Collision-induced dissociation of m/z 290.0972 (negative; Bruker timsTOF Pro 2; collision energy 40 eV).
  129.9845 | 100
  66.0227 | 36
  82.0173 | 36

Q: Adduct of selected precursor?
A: [M-H]-
Q: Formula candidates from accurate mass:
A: C14H17N3O2S (+1.1 ppm), C11H21ClF3NS (+3.2 ppm), C11H16ClF2N5 (-6.0 ppm), C6H16ClF2N7O2 (+7.8 ppm), C8H17ClF3N5O (-9.9 ppm); 36 CHNOPSFCl formulas within 10 ppm
Q: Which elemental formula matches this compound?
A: C14H17N3O2S
Q: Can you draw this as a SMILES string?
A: Cc1cc(C)c2c(c1)N(S(=O)(=O)c1cn[nH]c1)CCC2
Q: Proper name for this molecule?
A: 5,7-dimethyl-1-(1H-pyrazole-4-sulfonyl)-1,2,3,4-tetrahydroquinoline
